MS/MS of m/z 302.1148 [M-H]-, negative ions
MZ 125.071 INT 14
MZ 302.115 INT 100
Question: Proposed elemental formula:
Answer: C15H17N3O4
Question: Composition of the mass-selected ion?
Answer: C15H16N3O4-
Question: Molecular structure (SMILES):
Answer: CC(C)(C)C(=O)Nc1nnc(-c2ccc3c(c2)OCCO3)o1
Question: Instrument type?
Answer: Orbitrap ID-X
Question: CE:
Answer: NCE 20%
